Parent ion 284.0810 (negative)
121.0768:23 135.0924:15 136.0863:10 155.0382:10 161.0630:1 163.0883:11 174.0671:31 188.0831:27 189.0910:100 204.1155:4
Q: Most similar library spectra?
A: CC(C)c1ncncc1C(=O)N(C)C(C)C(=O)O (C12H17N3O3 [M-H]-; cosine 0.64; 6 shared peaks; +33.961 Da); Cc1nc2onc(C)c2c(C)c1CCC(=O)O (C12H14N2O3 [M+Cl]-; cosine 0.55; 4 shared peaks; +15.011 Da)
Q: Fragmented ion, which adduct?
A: [M-H]-
Q: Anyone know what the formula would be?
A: C12H16ClN3O3
Q: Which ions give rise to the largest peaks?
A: 204.1155 C11H14N3O-; 188.0831 C10H10N3O-; 155.0382 C7H8ClN2-; 136.0863 C7H10N3-; 121.0768 C7H9N2-
Q: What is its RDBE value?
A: 6
Q: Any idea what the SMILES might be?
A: CC(C)c1ncc(Cl)c(C(=O)NC(C)(C)C(=O)O)n1
Q: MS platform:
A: Bruker timsTOF Pro 2
Q: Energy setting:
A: 40 eV
Q: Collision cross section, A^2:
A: 236.2
